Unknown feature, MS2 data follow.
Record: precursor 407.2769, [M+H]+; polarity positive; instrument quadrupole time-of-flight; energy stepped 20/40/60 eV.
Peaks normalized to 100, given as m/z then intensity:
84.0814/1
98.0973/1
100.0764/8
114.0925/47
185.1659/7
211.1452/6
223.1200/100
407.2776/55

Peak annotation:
223.1200 C10H15N4O2+, 211.1452 C11H19N2O2+, 185.1659 C10H21N2O+, 114.0925 C6H12NO+, 100.0764 C5H10NO+
Neutral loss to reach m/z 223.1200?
C10H20N2O
Candidate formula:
C20H34N6O3
What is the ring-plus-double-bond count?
7
Functional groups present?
tertiary amine, urea, piperidine, morpholine, pyrazole
Enter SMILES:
O=C(Nc1cnn(CCN2CCOCC2)c1)N1CCCC(CN2CCOCC2)C1
